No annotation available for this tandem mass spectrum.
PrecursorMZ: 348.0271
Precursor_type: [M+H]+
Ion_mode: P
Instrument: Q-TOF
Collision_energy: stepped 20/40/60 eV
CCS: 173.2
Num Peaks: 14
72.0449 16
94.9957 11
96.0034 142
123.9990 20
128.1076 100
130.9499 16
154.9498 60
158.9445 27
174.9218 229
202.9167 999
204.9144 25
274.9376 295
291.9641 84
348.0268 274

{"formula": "C13H18BrNO3S", "groups": "amide; sulfone; benzene ring; aryl bromide", "smiles": "CCC(C)NC(=O)CCS(=O)(=O)c1cccc(Br)c1"}
